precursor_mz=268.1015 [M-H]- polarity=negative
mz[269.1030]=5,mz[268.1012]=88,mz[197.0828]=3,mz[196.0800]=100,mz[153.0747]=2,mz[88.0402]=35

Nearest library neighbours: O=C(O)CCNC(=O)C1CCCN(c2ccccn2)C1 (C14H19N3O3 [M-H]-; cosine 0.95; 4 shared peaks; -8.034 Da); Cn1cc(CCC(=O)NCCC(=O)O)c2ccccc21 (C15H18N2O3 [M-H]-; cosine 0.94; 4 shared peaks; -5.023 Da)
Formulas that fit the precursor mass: C13H19NO3S (+0.8 ppm), C10H18ClF2N3O (-6.9 ppm), C11H16FN5S (-8.4 ppm); 18 CHNOPSFCl formulas within 10 ppm
Empirical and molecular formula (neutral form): C13H19NO3S
Precursor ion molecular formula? C13H18NO3S-
SMILES: Cc1cc(CCCC(=O)NCCC(=O)O)c(C)s1
Instrument: Bruker timsTOF Pro 2
Which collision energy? 20 eV
CCS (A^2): 232.6
